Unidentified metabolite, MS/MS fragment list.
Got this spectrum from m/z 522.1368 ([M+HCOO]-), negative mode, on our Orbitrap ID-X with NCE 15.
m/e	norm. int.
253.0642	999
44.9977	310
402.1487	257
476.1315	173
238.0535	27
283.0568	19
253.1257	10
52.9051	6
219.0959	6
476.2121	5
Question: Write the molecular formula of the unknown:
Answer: C22H27N3O5S2
Question: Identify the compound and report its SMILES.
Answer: CCCCN1C(SCC(=O)NCc2cccc(OC)c2OC)=NS(=O)(=O)c2ccccc21
